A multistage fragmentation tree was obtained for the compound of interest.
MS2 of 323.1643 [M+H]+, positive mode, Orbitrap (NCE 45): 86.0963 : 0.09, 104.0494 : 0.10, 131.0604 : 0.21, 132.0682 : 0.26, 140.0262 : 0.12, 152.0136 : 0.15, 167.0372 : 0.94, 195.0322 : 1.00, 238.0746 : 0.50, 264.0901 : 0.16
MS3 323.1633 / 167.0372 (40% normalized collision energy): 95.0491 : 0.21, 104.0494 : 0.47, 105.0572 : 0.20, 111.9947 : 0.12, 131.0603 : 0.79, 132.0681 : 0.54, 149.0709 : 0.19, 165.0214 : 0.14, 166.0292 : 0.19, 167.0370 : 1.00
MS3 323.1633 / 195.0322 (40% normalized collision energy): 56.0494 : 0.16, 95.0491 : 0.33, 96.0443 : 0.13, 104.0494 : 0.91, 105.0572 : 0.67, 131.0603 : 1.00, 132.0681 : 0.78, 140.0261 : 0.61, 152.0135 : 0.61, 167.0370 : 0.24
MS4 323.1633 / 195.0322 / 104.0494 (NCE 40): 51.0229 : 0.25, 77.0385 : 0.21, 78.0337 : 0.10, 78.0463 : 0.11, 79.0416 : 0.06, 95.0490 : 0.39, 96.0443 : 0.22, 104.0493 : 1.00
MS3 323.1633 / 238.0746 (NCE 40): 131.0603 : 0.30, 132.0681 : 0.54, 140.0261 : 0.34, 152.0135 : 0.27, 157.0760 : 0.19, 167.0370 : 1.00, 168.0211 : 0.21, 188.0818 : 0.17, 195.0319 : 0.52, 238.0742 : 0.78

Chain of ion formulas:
C16H24ClN4O+, minus C8H16N2O gives C8H8ClN2+
C16H24ClN4O+, minus C7H16N2 gives C9H8ClN2O+
C16H24ClN4O+, minus C5H11N gives C11H13ClN3O+
1. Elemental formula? C16H23ClN4O
2. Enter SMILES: CC(C)N1CCN(C(=O)c2cc(NC3CC3)ncc2Cl)CC1
